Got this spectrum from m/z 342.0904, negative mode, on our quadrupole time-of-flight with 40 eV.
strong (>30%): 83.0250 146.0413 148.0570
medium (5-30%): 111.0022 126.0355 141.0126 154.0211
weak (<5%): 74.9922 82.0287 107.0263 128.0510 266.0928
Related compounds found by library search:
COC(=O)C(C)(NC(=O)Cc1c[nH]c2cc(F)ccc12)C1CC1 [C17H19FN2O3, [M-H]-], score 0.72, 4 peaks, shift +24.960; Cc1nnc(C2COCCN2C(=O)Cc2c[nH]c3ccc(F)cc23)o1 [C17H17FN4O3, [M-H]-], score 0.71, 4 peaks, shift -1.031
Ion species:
[M-H]-
What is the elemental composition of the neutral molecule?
C15H16F3N3OS
Write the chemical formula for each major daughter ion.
148.0570 C9H7FN-, 146.0413 C9H5FN-, 141.0126 C5H5N2OS-, 111.0022 C4H3N2S-
Which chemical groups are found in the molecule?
amide; aniline nitrogen; benzene ring; thiazole; trifluoromethyl
Structure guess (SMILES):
CC(=O)Nc1nc(CNc2ccccc2CCC(F)(F)F)cs1
